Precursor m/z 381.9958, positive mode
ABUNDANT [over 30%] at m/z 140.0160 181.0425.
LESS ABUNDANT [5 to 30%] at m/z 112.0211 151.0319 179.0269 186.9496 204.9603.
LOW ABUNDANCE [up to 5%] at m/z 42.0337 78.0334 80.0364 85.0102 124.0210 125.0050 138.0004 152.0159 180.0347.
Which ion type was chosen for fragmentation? [M+H]+. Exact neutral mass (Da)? 380.9895. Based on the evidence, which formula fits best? C13H12BrN5O2S. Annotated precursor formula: C13H13BrN5O2S+. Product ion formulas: 186.9496 C5H4BrN2O+; 181.0425 C8H9N2OS+; 151.0319 C7H7N2S+. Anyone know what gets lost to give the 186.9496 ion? C8H9N3OS. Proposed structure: Cc1cc2c(=O)n(NC(=O)c3nn(C)cc3Br)c(C)nc2s1. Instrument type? Orbitrap ID-X. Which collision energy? 60% (normalized).
